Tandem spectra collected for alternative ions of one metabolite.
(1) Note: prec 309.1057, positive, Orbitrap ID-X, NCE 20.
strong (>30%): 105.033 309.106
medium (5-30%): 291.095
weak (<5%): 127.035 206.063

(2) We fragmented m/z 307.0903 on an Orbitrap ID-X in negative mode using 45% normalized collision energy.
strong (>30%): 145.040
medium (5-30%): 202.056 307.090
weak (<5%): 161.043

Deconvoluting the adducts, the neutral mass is 308.0984 from 309.1057 as [M+H]+; 308.0976 from 307.0903 as [M-H]-.
Which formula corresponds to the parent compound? C18H16N2OS. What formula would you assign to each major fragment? from the [M-H]- precursor, 202.056 C11H10N2S-. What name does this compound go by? INH1. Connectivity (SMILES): c1c(C)ccc(-c2csc(NC(=O)c3ccccc3)n2)c1C.
